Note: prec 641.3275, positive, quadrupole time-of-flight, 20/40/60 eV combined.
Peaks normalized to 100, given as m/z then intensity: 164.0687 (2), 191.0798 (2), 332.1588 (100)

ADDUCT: [2M+Na]+
NEUTRAL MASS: 309.1689
FORMULA: C15H23N3O4
PRECURSOR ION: C30H46N6NaO8+
FRAGMENTS: 332.1588 C15H23N3NaO4+
SMILES: COC1CC(CC(=O)O)N(C(=O)c2cnn(C(C)(C)C)c2)C1
